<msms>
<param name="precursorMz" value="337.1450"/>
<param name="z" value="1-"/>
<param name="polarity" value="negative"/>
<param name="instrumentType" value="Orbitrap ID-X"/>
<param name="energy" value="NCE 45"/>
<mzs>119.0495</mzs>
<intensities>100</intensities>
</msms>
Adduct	[M-H]-
Formula	C21H22O4
Precursor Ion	C21H21O4-
Class	Phenylpropanoids and polyketides > Linear 1,3-diarylpropanoids
Np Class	Shikimates and Phenylpropanoids / Flavonoids / Chalcones
Smiles	COc1ccc(C(=O)C=Cc2ccc(O)cc2)c(O)c1CC=C(C)C
Name	4-Hydroxyderricin
Main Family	Apiaceae
